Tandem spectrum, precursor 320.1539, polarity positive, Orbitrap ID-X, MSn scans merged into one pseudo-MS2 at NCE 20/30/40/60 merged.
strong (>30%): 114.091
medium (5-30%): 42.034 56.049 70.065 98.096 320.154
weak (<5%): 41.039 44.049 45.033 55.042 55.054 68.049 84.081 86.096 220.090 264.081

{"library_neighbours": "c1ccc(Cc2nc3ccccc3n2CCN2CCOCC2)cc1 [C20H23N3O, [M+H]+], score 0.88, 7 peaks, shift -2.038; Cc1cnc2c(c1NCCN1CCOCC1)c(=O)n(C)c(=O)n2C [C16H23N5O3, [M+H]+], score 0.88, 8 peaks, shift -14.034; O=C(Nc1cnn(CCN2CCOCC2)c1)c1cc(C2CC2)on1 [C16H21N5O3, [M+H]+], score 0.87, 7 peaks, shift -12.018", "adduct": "[M+H]+", "candidate_formulas": "C15H21N5OS (-0.2 ppm), C12H22FN5O2S (-3.8 ppm), C17H22ClN3O (+4.6 ppm); 16 CHNOPSFCl formulas within 5 ppm", "formula": "C15H21N5OS", "fragments": "114.091 C6H12NO+; 98.096 C6H12N+; 70.065 C4H8N+", "smiles": "Cc1ccc(-c2nnc(SCCN3CCOCC3)n2N)cc1"}
